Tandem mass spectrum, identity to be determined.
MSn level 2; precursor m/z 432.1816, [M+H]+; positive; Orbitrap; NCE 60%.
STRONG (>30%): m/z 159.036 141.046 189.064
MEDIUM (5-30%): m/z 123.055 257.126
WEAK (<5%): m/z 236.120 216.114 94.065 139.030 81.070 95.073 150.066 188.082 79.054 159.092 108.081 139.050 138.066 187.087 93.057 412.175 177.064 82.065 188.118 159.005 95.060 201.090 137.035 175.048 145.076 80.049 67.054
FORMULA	C19H22F5N5O
SMILES	C1(CN(C)c2cc(C(F)(F)F)ccn2)CCN(C(=O)c2cn(C)nc2C(F)F)CC1
